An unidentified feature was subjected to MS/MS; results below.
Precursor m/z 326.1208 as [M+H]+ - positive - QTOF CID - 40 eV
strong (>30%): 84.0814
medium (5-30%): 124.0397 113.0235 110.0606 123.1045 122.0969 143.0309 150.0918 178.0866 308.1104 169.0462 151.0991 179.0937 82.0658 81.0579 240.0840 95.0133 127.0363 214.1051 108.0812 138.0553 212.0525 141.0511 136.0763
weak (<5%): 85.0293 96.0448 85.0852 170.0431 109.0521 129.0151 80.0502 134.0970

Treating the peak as [M+H]+ leaves a neutral of 326.1208 - 1.0073 = 325.1135 Da.
Elemental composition C16H17F2NO4 (+2.9 ppm, RDBE 8), picked from 51 formulas within 10 ppm.
Candidate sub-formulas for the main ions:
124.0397 C6H6NO2+, loss of C10H12F2O2
123.1045 C8H13N+, loss of C8H5F2O4
122.0969 C8H12N+, loss of C8H6F2O4
113.0235 C5H5O3+, loss of C11H13F2NO
84.0814 C5H10N+, loss of C11H8F2O4; tetrahydropyridinium (piperidine type)
These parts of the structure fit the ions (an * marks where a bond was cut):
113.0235 *C(=O)C1CC1C(=O)O
84.0814 *C1CCN(*)CC1
Compound: O=C(O)C1CC1C(=O)N1CCC(Oc2ccc(F)cc2F)CC1; Formula: C16H17F2NO4
Any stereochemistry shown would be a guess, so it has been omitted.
